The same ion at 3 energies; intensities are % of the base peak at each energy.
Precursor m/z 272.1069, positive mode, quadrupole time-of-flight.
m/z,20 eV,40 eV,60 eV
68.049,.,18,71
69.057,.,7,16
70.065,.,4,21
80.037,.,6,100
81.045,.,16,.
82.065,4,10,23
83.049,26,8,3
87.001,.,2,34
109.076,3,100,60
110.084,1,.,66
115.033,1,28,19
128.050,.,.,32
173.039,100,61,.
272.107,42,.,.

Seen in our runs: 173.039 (C6H9N2O2S+) tops the low-energy scan, 80.037 (C4H4N2+) tops the high-energy scan.
1. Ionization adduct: [M+H]+
2. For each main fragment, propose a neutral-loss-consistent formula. 173.039 C6H9N2O2S+, 115.033 C4H7N2S+, 110.084 C6H10N2+, 109.076 C6H9N2+, 83.049 C5H7O+, 82.065 C5H8N+, 81.045 C4H5N2+, 80.037 C4H4N2+
3. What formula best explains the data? C11H17N3O3S
4. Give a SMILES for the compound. CCn1cc(S(=O)(=O)NC2C3COCC32)nc1C
